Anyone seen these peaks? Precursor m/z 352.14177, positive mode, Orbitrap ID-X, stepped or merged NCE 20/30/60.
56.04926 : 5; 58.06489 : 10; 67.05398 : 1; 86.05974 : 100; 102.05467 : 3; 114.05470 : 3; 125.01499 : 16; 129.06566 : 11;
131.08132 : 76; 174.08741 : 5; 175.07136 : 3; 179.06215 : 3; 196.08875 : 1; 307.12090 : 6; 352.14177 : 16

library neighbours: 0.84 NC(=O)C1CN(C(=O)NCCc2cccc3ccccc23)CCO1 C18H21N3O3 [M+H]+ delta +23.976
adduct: [M+H]+
candidate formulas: C15H24ClF2N3S (-0.7 ppm), C17H22ClN3O3 (-1.4 ppm), C16H19F2N5S (+4.5 ppm); 31 CHNOPSFCl formulas within 5 ppm
formula: C17H22ClN3O3
smiles: C1CCC1(CNC(=O)N1CCOC(C(N)=O)C1)c1ccc(Cl)cc1
